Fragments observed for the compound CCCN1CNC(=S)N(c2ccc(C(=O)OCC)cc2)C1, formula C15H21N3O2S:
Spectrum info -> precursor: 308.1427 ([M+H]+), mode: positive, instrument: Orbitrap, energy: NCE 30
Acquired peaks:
STRONG, 30-100%: 209.074 [C10H13N2OS+], 73.010, 72.080 [C4H10N+] | MEDIUM, 5-30%: 308.142 [C15H22N3O2S+], 266.096 [C12H16N3O2S+], 115.086, 73.039 | WEAK, 0-5%: 249.069 [C12H13N2O2S+], 247.111, 235.131 [C12H17N3O2+], 194.064 [C10H12NOS+], 91.054 [C7H7+]
